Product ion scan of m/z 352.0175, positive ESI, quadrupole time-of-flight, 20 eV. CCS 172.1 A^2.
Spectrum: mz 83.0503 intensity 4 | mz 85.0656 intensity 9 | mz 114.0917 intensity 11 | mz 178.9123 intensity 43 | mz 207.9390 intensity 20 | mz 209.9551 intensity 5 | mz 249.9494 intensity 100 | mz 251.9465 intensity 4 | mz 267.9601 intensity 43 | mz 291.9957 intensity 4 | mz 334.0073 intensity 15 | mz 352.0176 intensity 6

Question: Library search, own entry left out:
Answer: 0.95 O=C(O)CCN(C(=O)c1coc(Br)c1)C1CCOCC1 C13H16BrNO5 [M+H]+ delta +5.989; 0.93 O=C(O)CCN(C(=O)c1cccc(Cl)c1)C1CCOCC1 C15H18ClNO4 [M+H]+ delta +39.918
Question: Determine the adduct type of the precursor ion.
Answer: [M+H]+
Question: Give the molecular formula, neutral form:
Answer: C13H15Cl2NO4S
Question: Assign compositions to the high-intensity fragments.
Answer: 267.9601 C8H8Cl2NO3S+; 249.9494 C8H6Cl2NO2S+; 178.9123 C5HCl2OS+
Question: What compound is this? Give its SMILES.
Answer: O=C(O)CCN(C(=O)c1cc(Cl)sc1Cl)C1CCOCC1
